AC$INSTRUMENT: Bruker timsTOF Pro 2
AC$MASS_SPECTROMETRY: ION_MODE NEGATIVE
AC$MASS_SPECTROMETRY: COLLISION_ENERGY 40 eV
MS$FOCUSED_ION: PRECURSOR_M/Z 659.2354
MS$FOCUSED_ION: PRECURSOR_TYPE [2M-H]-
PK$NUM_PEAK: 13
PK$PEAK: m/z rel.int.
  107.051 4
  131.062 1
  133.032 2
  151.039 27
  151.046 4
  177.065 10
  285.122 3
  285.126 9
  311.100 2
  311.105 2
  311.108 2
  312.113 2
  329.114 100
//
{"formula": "C17H18N2O5", "name": "6-{[4-(2-oxo-1,3-oxazolidin-3-yl)phenyl]carbamoyl}cyclohex-3-ene-1-carboxylic acid", "smiles": "O=C(O)C1CC=CCC1C(=O)Nc1ccc(N2CCOC2=O)cc1"}
